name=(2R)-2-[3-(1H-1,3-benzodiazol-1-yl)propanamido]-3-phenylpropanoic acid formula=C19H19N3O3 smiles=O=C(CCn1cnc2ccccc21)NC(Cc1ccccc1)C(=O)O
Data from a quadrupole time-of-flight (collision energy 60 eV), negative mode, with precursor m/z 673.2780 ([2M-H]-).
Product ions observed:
117.0455  100 (C7H5N2-)
218.0824  39 (C12H12NO3-)
174.0922  12 (C11H12NO-)
91.0548  5 (C7H7-)
147.0456  5 (C9H7O2-)
Ion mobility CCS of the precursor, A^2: 252.2
